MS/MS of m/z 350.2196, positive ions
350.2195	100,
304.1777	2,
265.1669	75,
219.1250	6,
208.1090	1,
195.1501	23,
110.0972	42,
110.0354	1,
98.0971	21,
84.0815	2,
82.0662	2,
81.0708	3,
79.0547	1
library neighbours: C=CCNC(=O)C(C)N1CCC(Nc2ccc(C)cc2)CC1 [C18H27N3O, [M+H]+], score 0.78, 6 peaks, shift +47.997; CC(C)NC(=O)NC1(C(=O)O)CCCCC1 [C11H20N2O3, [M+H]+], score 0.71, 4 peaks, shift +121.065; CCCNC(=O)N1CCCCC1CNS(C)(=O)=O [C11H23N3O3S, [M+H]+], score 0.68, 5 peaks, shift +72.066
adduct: [M+H]+
neutral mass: 349.2114
candidate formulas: C15H32N3O4P (-2.1 ppm), C16H32ClN3O3 (-2.6 ppm), C17H27N5O3 (+2.7 ppm), C11H28N9O2P (+5.6 ppm), C14H31N5O3S (-7.0 ppm); 19 CHNOPSFCl formulas within 10 ppm
formula: C17H27N5O3
precursor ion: C17H28N5O3+
smiles: C1CN(C(C)C(=O)NC2CC2)CCC1n1[nH]cc(C(=O)OCC)c1=N
instrument: Bruker timsTOF Pro 2
collision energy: 20/40/60 eV combined
ccs: 188.1
